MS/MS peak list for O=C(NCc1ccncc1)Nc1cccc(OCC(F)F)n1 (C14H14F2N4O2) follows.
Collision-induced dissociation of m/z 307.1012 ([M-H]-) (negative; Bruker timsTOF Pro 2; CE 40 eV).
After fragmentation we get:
strong (>30%): 133.041 92.014
medium (5-30%): 153.046 109.041 105.047
weak (<5%): 173.058 173.054 93.045
Collision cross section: 173.1
